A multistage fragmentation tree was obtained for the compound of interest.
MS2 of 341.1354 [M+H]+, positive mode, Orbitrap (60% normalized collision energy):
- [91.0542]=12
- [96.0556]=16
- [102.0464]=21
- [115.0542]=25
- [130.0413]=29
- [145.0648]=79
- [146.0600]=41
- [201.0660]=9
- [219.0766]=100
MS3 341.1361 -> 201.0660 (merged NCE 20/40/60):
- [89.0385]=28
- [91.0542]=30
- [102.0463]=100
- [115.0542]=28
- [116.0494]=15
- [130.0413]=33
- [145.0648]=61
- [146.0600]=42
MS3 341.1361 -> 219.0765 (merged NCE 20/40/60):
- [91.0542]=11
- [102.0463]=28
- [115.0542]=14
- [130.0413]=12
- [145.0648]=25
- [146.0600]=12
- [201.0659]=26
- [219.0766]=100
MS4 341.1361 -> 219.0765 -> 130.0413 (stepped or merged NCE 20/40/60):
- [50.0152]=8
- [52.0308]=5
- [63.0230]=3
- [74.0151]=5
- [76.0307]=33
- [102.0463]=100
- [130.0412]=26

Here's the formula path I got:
C16H17N6O3+ -(C5H8N4O)-> C11H9N2O2+
Neutral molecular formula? C16H16N6O3. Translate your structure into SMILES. COc1cccc(-c2cc(C(=O)Nc3cnn(CC(N)=O)c3)[nH]n2)c1.
